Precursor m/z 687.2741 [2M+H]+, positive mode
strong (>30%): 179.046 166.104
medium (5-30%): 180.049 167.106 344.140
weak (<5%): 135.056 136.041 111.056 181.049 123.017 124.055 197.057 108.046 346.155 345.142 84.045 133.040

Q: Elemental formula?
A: C18H18FN3O3
Q: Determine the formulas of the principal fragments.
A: 344.140 C18H19FN3O3+; 135.056 C7H7N2O+
Q: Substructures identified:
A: amide; benzene ring; pyrimidine; aryl fluoride
Q: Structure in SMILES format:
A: CC1(C)CN(C(=O)c2c[nH]c(=O)n(C3CC3)c2=O)c2cc(F)ccc21
Q: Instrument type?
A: Bruker timsTOF Pro 2
Q: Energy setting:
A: 60 eV
Q: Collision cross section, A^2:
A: 252.1
